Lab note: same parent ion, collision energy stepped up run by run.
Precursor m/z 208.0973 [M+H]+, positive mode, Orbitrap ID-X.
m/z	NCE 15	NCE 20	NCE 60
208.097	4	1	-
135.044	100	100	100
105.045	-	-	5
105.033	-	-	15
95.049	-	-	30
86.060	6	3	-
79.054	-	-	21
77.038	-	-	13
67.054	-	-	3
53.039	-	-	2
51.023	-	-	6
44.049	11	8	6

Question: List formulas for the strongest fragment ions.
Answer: 135.044 C8H7O2+; 105.033 C7H5O+; 95.049 C6H7O+; 79.054 C6H7+; 77.038 C6H5+; 44.049 C2H6N+
Question: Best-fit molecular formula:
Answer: C11H13NO3
Question: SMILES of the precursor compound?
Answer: CC(=O)N(C)Cc1ccc2c(c1)OCO2
